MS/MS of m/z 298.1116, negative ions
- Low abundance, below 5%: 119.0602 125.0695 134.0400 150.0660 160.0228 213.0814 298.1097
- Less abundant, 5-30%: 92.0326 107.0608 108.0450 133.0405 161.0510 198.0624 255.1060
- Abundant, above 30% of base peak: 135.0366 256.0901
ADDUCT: [M-H]-
CANDIDATE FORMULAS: C17H18ClN3 (-0.2 ppm), C15H14FN5O (+2.1 ppm), C16H23Cl2N (-6.3 ppm); 29 CHNOPSFCl formulas within 10 ppm
FORMULA: C15H14FN5O
PRECURSOR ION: C15H13FN5O-
SMILES: c1(F)ccc(N2CCC(c3cc(O)nc(N)n3)C2)c(C#N)c1
INSTRUMENT: Bruker timsTOF Pro 2
COLLISION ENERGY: 40 eV
CCS: 185.7
